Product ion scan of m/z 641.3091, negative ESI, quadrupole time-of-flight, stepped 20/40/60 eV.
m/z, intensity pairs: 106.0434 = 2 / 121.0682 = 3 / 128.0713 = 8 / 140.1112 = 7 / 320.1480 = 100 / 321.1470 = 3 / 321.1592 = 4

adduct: [2M-H]-
formula: C17H23NO5
groups: carboxylic acid, amide, methoxy, benzene ring, piperidine
smiles: COc1cccc(COC(C)C(=O)N2CCCCC2C(=O)O)c1
